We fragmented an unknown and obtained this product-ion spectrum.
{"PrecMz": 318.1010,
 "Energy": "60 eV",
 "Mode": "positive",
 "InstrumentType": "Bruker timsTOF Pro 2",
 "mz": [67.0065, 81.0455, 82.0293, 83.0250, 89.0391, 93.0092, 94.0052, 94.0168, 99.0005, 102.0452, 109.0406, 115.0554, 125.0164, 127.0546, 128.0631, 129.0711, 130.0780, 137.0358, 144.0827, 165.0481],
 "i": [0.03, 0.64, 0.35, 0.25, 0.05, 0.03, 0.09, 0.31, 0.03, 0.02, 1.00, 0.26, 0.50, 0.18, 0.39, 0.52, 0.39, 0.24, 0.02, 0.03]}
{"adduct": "[M+H]+", "precursor_ion": "C16H17ClN3O2+", "diagnostic_ions": "125.0164 = chlorobenzyl", "formula": "C16H16ClN3O2", "groups": "amide, methoxy, benzene ring, pyrrolidine, aryl chloride", "smiles": "COc1ccc(C(=O)N2CCC(c3ccc(Cl)cc3)C2)nn1", "name": "3-[3-(4-chlorophenyl)pyrrolidine-1-carbonyl]-6-methoxypyridazine"}
